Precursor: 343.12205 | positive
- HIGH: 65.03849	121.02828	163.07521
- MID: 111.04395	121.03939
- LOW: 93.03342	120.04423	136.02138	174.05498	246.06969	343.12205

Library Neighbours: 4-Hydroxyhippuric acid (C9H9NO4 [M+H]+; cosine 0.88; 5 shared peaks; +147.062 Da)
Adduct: [M+H]+
Formula: C17H18N4O2S
Smiles: CC(C)Oc1ccc(C(=O)NCc2cn(-c3ccsc3)nn2)cc1
Instrument: Orbitrap ID-X, MSn scans merged into one pseudo-MS2
Collision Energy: stepped or merged NCE 20/30/40/60
